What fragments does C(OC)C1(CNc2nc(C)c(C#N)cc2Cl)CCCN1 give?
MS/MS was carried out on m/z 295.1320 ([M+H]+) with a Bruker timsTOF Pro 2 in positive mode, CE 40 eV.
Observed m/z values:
{"MZ": [77.039,79.055,80.050,81.058,96.081,98.097,168.033,180.033],
 "y": [27,29,52,68,999,49,26,99],
 "annotation": ["C6H5+","C6H7+","C5H6N+","C5H7N+","C6H10N+","C6H12N+","C7H7ClN3+","C8H7ClN3+"]}
